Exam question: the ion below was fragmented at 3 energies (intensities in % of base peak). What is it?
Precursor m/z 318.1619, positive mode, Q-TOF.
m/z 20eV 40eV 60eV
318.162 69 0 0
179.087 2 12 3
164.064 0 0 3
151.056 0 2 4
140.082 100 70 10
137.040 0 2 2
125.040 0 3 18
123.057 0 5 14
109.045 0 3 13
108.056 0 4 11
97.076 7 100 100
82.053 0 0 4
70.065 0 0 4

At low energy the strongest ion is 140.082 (C6H10N3O+), but at high energy 97.076 (C5H9N2+) outgrows it.
1. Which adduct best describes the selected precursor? [M+H]+
2. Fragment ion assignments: 179.087 C11H12FO+, 140.082 C6H10N3O+, 125.040 C7H6FO+, 109.045 C7H6F+, 108.056 C5H6N3+, 97.076 C5H9N2+
3. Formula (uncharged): C17H20FN3O2
4. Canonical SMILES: Cc1cc(C(=O)NC2CC(C)(C)Oc3cc(F)ccc32)n(C)n1
